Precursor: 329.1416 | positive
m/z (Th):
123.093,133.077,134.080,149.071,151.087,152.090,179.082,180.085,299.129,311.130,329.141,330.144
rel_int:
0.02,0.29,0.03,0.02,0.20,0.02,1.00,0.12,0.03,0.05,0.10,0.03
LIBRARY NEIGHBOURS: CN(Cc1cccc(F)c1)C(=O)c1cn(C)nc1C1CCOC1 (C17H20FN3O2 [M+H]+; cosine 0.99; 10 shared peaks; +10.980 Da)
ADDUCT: [M+H]+
CANDIDATE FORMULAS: C17H17FN4O2 (+2.3 ppm), C11H19F3N4O4 (-4.6 ppm), C14H23F3O3S (+7.1 ppm), C12H24O10 (-8.0 ppm); 52 CHNOPSFCl formulas within 10 ppm
FORMULA: C17H17FN4O2
SMILES: Cn1cc(C(=O)NCc2cc(C#N)ccc2F)c(C2CCOC2)n1
INSTRUMENT: Bruker timsTOF Pro 2
COLLISION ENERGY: 20 eV
CCS: 179.9
